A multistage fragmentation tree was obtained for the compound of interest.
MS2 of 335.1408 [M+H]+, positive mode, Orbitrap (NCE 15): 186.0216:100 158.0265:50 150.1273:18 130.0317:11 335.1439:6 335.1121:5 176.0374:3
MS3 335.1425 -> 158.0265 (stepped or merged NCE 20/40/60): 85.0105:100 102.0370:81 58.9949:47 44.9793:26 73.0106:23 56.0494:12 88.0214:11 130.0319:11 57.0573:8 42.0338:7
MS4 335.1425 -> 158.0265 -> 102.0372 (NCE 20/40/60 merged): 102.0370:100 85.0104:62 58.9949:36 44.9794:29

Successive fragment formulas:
C17H23N2O3S+ -(C11H15NO)-> C6H8NO2S+ -(C2O2)-> C4H8NS+
Q: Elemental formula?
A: C17H22N2O3S
Q: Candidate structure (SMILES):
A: CCCCc1ccc(NC(=O)CN2C(=O)CSC(C)C2=O)cc1
